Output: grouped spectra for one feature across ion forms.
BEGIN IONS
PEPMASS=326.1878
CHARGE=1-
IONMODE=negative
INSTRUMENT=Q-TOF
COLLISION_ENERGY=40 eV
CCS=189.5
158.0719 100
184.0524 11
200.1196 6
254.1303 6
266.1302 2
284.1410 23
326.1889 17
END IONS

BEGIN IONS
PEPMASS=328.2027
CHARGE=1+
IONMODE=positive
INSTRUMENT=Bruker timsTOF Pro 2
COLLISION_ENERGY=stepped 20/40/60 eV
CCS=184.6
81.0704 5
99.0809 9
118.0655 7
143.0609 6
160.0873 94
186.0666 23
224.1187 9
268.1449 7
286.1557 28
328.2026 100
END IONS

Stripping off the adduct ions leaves 327.1951 from 326.1878 as [M-H]-, 327.1954 from 328.2027 as [M+H]+.
1. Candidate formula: C19H25N3O2
2. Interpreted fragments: from the [M+H]+ precursor, 286.1557 C16H20N3O2+, 224.1187 C14H14N3+, 186.0666 C10H8N3O+, 160.0873 C9H10N3+, 99.0809 C6H11O+
3. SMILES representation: CC1OCCCC1C(=O)Nc1cc(-c2ccccc2)nn1C(C)C
